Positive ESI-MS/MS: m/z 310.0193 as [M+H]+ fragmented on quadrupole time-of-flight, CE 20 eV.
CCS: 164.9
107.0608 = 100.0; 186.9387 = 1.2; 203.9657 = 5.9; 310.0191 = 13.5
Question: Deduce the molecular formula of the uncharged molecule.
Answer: C12H12BrN3O2
Question: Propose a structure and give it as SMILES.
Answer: c1nnccc1CCNC(=O)c1oc(Br)cc1C
